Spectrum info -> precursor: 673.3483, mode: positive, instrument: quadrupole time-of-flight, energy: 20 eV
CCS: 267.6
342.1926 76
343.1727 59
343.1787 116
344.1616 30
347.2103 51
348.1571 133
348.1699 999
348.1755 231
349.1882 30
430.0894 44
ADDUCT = [2M+Na]+
FORMULA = C19H23N3O2
RDBE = 10
